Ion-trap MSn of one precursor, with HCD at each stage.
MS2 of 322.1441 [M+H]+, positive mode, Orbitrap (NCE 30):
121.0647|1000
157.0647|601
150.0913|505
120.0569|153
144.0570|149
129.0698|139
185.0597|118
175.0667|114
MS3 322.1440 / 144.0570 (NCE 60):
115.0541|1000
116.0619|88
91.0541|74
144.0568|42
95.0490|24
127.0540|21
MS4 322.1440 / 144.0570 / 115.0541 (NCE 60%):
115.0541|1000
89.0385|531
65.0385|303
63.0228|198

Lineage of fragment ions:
C20H20NO3+, minus C10H12NO2 gives C10H8O+, minus CHO gives C9H7+
- Which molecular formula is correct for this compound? C20H19NO3
- Structure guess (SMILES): O=C(COc1ccc2ccccc2c1)NCCc1cccc(O)c1
